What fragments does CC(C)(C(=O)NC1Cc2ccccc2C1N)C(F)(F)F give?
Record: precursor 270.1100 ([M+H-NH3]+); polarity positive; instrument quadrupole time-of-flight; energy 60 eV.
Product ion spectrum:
# strong, >30%
71.0299	91.0362
# medium, 5-30%
115.0549	130.0653
# weak, <5%
65.0205	89.0399	103.0542	117.0581
